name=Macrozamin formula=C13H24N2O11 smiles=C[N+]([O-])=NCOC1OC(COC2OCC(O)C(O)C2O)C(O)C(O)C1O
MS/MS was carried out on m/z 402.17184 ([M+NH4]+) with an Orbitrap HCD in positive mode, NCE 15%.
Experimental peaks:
strong (>30%): 61.03925 [CH5N2O+] 91.04970 [C2H7N2O2+] 115.03849 [C5H7O3+] 223.09235 [C7H15N2O6+] 295.10245 [C11H19O9+]
medium (5-30%): 73.02792 [C3H5O2+] 73.03914 [C2H5N2O+] 85.02795 [C4H5O2+] 97.02787 [C5H5O2+] 127.03847 [C6H7O3+] 133.04907 [C5H9O4+] 145.04906 [C6H9O4+] 163.05997 [C6H11O5+] 241.07056 [C11H13O6+] 253.10349 [C8H17N2O7+] 259.08142 [C11H15O7+]
